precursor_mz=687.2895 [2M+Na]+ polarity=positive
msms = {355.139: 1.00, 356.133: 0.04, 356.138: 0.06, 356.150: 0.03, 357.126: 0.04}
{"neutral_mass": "332.1485", "formula": "C16H20N4O4", "instrument": "Bruker timsTOF Pro 2", "collision_energy": "60 eV", "ccs": "249.8"}
